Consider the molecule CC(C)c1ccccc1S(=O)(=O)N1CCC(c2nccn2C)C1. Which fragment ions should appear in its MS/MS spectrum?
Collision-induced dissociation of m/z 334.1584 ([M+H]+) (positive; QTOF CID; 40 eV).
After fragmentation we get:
- Intense: 108.069 109.076
- Moderate: 83.061 91.054 96.068 107.061 123.080 150.103 334.159
- Faint: 122.085 123.092
CCS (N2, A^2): 177.2
